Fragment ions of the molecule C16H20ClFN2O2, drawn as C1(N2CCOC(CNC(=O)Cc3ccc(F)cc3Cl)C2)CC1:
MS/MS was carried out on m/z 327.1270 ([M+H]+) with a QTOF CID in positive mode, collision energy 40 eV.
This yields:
77.0394(2%)
79.0550(5%)
84.0816(6%)
85.0530(3%)
86.0606(4%)
94.0658(4%)
96.0816(5%)
98.0607(3%)
98.0968(3%)
112.0762(3%)
112.1126(8%)
114.0921(7%)
122.0972(3%)
128.1078(30%)
140.1077(34%)
143.0065(100%)
CCS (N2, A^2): 172.4
